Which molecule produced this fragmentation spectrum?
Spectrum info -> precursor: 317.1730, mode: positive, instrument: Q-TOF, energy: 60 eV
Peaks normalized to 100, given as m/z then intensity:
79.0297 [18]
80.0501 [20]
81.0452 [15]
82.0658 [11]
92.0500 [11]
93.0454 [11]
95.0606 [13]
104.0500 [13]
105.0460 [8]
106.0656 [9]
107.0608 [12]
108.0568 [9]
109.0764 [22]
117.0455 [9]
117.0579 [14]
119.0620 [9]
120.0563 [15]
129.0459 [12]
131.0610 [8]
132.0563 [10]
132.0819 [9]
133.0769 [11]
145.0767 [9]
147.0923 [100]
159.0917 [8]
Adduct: [M+H]+
Formula: C15H20N6O2
Name: 6-[3-(5-ethyl-1,2,4-oxadiazol-3-yl)piperidin-1-yl]-N-methylpyridazine-3-carboxamide
Smiles: CCc1nc(C2CCCN(c3ccc(C(=O)NC)nn3)C2)no1
